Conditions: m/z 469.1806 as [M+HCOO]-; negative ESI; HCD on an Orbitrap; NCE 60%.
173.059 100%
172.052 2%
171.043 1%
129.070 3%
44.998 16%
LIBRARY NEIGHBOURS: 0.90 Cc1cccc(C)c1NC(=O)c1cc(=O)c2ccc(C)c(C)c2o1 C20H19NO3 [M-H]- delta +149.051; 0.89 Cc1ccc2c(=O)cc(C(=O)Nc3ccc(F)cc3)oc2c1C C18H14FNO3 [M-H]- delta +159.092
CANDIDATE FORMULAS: C24H28N2O3S (+0.8 ppm), C20H31ClF2O5 (-1.0 ppm), C12H29FN4O11 (+1.7 ppm), C13H28ClF3N6O4 (+2.7 ppm), C12H28F3N6O5P (+3.1 ppm); 79 CHNOPSFCl formulas within 5 ppm
FORMULA: C24H28N2O3S
SMILES: Cc1cc(C)c2c(=O)cc(C(=O)NCC(c3cccs3)N3CCCCCC3)oc2c1
